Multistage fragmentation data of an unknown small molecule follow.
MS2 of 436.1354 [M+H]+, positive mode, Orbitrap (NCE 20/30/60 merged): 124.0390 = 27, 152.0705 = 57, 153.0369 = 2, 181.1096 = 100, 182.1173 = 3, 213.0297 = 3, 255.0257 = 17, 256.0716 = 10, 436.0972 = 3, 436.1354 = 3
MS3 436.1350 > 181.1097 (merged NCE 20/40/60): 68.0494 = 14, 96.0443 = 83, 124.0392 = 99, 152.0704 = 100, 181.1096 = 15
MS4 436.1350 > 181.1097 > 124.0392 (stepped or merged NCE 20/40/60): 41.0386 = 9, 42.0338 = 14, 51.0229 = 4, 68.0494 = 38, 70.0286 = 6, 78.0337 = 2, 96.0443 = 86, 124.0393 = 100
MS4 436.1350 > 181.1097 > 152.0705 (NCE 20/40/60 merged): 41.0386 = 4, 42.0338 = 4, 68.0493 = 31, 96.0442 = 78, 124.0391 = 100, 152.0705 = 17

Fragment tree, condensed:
C20H26N3O4S2+ -(C10H11N2O2S2)-> C10H15NO2+ -(C2H5)-> C8H10NO2+
Identify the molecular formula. C20H25N3O4S2. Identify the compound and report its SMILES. CCOc1ccc(OCC)c(NS(=O)(=O)c2c(C)sc(C)c2-c2cc(C)[nH]n2)c1.
